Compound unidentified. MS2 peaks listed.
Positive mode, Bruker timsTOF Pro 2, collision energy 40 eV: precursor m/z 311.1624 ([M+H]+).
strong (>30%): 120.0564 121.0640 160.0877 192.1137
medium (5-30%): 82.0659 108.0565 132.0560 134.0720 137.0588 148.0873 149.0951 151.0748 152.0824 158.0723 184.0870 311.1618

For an [M+H]+ ion, the uncharged species has mass 311.1624 - 1.0073 = 310.1551 Da.
Note: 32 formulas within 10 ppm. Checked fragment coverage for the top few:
C13H19FN6O2 -0.7 ppm, 97%
C14H23N4O2P -2.4 ppm, 97%
C16H18N6O +2.9 ppm, 100%
C15H23ClN4O -3.0 ppm, 94%
C13H22N6OS -7.9 ppm, 97%
Fragment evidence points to C16H18N6O; deviation +2.9 ppm, 11 rings plus double bonds.
Major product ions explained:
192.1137 C10H14N3O+, loss of C6H5N3
160.0877 C9H10N3+, loss of C7H9N3O
158.0723 C9H8N3+, loss of C7H11N3O
152.0824 C7H10N3O+, loss of C9H9N3
134.0720 C7H8N3+, loss of C9H11N3O
120.0564 C6H6N3+, loss of C10H13N3O
108.0565 C5H6N3+, loss of C11H13N3O
Possible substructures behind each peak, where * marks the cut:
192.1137 *CC1CC(OC)CN1c1ccncn1
158.0723 *CC(*)CNc1cccnc1C#N
152.0824 *C(CN(*)c1ccncn1)OC
134.0720 *CNc1cccnc1C#N
Verdict: COC1CC(CNc2cccnc2C#N)N(c2ccncn2)C1 (formula C16H18N6O).
